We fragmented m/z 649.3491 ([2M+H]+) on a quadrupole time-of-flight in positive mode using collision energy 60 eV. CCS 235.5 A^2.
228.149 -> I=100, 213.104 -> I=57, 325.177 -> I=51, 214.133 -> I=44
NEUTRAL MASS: 324.1699
FORMULA: C17H20N6O
SMILES: CC(C(=O)N1CCCN(c2ccccc2C#N)CC1)n1cncn1
